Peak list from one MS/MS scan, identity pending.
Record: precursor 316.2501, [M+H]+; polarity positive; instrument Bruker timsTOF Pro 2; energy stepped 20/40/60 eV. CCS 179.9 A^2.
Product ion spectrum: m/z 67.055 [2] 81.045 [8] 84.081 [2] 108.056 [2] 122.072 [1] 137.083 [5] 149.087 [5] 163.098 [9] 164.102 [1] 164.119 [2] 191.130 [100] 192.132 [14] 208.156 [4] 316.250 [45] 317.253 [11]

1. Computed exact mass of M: 315.2423
2. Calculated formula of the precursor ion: C18H30N5+
3. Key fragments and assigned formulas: 208.156 C10H18N5+, 191.130 C10H15N4+, 163.098 C8H11N4+, 137.083 C6H9N4+, 81.045 C4H5N2+
4. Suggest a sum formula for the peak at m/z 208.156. C10H18N5+
5. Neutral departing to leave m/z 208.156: C8H12
6. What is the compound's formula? C18H29N5
7. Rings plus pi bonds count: 7
8. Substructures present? secondary amine, aniline nitrogen, pyrrolidine, pyrimidine
9. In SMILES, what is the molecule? C12(CCCC1)CCC2NCC1CCCN1c1cc(NC)ncn1
